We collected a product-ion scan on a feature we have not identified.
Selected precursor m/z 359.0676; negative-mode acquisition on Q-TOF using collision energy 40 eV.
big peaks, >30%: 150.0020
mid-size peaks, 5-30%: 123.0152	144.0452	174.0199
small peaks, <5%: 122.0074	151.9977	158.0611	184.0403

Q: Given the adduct [M-H]-, what is the neutral mass? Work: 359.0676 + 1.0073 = 360.0749 Da.
Formula: C18H14F2N2O2S, +1.3 ppm, RDBE 12 (one of 142 candidates at 10 ppm).
Can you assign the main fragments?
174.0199 C7H6F2NS-, loss of C11H7NO2
150.0020 C7H4NOS-, loss of C11H9F2NO
144.0452 C9H6NO-, loss of C9H7F2NOS
123.0152 C6H5NS-, loss of C12H8F2NO2
122.0074 C6H4NS-, loss of C12H9F2NO2
Match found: C18H14F2N2O2S / C=C1c2ccccc2C(=O)N1CC(=O)Nc1ccc(SC(F)F)cc1
